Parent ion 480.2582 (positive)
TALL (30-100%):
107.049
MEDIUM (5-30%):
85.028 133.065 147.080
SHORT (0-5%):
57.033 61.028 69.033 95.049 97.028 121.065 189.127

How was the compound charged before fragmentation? [M+NH4]+
Possible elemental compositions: C20H35ClN4O6 (-0.3 ppm), C25H34O8 (-2.1 ppm), C14H30F4N10OS (-3.7 ppm), C26H38O3S2 (-4.0 ppm); 87 CHNOPSFCl formulas within 5 ppm
Neutral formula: C25H34O8
Label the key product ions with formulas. 147.080 C10H11O+; 133.065 C9H9O+; 107.049 C7H7O+; 85.028 C4H5O2+
Compound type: Phenylpropanoids and polyketides > Diarylheptanoids > Linear diarylheptanoids
Natural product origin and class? Shikimates and Phenylpropanoids; Diarylheptanoids; Linear diarylheptanoids
What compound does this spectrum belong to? (2r,3r,4s,5s,6r)-2-[1,7-bis(4-hydroxyphenyl)heptan-3-yloxy]-6-(hydroxymethyl)oxane-3,4,5-triol
Suggested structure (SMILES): Oc1ccc(CCC(CCCCc2ccc(O)cc2)OC2OC(CO)C(O)C(O)C2O)cc1
List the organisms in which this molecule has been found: Parthenocissus tricuspidata, Acer maximowiczianum, Betula platyphylla, Betula pendula, among others
Instrument: Orbitrap ID-X
Collision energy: NCE 60
